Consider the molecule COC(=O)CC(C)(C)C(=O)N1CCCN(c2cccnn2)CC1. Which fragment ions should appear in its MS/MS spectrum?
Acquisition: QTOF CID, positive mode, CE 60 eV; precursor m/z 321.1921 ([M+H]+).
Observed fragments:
m/e	rel. int. (%)
73.0656	100
108.0565	80
134.0720	79
136.0874	77
122.0720	51
162.1032	35
179.1295	18
107.0606	17
96.0569	17
95.0610	17
81.0454	15
106.0406	14
